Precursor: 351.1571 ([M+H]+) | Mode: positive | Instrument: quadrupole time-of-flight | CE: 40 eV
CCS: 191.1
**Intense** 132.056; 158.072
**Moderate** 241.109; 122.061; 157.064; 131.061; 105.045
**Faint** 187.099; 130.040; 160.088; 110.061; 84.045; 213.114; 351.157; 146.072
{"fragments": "241.109 C13H13N4O+, 187.099 C10H11N4+, 158.072 C9H8N3+, 132.056 C7H6N3+, 131.061 C8H7N2+, 130.040 C7H4N3+, 122.061 C7H8NO+, 105.045 C6H5N2+", "formula": "C18H18N6O2", "rdbe": "13", "groups": "lactam, nitrile, pyridine", "smiles": "N#Cc1cnccc1N1CC(N2CC(c3nc(C4CC4)no3)CC2=O)C1"}
